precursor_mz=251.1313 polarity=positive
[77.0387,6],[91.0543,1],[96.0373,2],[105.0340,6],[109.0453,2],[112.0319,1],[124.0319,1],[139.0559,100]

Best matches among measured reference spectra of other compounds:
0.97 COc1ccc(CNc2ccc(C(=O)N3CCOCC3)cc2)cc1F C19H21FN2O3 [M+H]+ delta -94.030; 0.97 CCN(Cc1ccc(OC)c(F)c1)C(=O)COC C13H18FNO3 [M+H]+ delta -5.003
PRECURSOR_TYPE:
[M+H]+
Identify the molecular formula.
C12H15FN4O
Any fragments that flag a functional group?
109.0453 = fluorobenzyl; 77.0387 = phenyl
Assigned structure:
CCCn1nnnc1Cc1ccc(OC)c(F)c1
Name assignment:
5-[(3-fluoro-4-methoxyphenyl)methyl]-1-propyl-1H-1,2,3,4-tetrazole
Instrument:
Bruker timsTOF Pro 2
Collision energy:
40 eV
CCS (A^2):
157.4
